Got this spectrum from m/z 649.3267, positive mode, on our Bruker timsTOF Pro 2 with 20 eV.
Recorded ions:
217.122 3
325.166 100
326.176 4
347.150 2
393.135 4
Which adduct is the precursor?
[2M+H]+
Monoisotopic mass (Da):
324.1586
Give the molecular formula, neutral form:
C18H20N4O2
Unsaturation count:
11
Structure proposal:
Cc1cccc(OCCNC(=O)c2cnc3cc(C)nn3c2C)c1
What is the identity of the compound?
2,7-dimethyl-N-[2-(3-methylphenoxy)ethyl]pyrazolo[1,5-a]pyrimidine-6-carboxamide
